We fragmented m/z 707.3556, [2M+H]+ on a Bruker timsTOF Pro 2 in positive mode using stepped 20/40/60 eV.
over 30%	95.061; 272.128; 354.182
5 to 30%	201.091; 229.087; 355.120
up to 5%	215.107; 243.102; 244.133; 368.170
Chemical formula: C20H23N3O3. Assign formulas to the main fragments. 354.182 C20H24N3O3+, 272.128 C16H18NO3+, 229.087 C14H13O3+, 201.091 C13H13O2+, 95.061 C5H7N2+. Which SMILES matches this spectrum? CN(Cc1cnn(C)c1)C(=O)COc1ccc2oc3c(c2c1)CCCC3.
